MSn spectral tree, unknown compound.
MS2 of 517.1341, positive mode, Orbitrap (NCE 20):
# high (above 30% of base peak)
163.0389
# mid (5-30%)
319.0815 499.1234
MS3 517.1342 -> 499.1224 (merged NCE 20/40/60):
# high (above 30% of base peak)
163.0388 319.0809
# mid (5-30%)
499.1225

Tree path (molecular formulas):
C25H25O12+ -(H2O)-> C25H23O11+
- By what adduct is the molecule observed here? [M+H]+
- Formula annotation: C25H24O12
- How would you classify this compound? Organic oxygen compounds > Organooxygen compounds > Alcohols and polyols
- NPClassifier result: Shikimates and Phenylpropanoids > Phenylpropanoids (C6-C3)
- Propose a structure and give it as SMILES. O=C(C=Cc1ccc(O)c(O)c1)OC1CC(O)(C(=O)O)CC(OC(=O)C=Cc2ccc(O)c(O)c2)C1O
- What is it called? Dicaffeoylquinic acid
- Occurs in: Ipomoea batatas, Solidago canadensis, Pyrus communis and 44 more
